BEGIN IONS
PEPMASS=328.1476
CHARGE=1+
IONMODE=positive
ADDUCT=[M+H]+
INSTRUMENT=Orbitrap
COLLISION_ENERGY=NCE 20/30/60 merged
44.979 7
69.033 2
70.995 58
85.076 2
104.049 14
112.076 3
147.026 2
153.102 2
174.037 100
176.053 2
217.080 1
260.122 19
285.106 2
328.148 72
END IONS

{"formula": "C18H21N3OS", "smiles": "C(c1csc(-c2ccccc2)n1)N1CCN(C(=O)C2CC2)CC1"}
